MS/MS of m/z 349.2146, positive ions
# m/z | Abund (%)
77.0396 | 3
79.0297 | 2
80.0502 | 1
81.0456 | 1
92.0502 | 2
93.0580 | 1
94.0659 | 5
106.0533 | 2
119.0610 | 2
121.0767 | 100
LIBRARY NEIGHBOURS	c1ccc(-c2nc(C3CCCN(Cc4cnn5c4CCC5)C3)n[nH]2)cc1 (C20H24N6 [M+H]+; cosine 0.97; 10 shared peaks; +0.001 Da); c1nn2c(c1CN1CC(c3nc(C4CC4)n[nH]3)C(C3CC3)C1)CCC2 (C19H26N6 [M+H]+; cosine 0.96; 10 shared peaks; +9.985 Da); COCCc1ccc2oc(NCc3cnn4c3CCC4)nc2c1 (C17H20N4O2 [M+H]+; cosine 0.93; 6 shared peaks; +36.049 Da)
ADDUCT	[M+H]+
CANDIDATE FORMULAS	C20H24N6 (+3.1 ppm), C12H25F5N6 (+3.6 ppm), C18H34Cl2N2 (-7.4 ppm); 30 CHNOPSFCl formulas within 10 ppm
FORMULA	C20H24N6
SMILES	c1ccc(-c2n[nH]c(C3CCN(Cc4cnn5c4CCC5)CC3)n2)cc1
INSTRUMENT	Bruker timsTOF Pro 2
COLLISION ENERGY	60 eV
CCS	184.5
